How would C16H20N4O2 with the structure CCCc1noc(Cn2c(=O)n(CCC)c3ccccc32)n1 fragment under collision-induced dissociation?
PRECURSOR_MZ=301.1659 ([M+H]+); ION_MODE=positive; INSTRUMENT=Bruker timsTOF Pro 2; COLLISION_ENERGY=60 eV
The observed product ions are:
strong (>30%): 119.061 [C7H7N2+]
medium (5-30%): 92.050 107.061 [C6H7N2+] 135.056 [C7H7N2O+] 147.056 [C8H7N2O+]
weak (<5%): 80.050 90.034 134.048 [C7H6N2O+]
